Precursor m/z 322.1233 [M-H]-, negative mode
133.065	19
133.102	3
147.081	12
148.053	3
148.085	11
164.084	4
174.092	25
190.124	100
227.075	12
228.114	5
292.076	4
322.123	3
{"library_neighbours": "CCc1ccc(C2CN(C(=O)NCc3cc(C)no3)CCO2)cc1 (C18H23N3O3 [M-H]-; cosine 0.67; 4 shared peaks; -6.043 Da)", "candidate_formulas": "C15H21N3O3S (+0.7 ppm), C13H23F2N3S2 (+1.3 ppm), C9H21ClF3N5O2 (-9.3 ppm), C12H25N3O3S2 (-9.8 ppm); 42 CHNOPSFCl formulas within 10 ppm", "formula": "C15H21N3O3S", "fragments": "292.076 C13H14N3O3S-, 227.075 C11H15O3S-, 147.081 C10H11O-", "smiles": "COc1cc(C(C)C)c(S(=O)(=O)Nc2cnn(C)c2)cc1C", "name": "4-methoxy-5-methyl-N-(1-methyl-1H-pyrazol-4-yl)-2-(propan-2-yl)benzene-1-sulfonamide", "instrument": "Bruker timsTOF Pro 2", "collision_energy": "40 eV", "ccs": "177.9"}
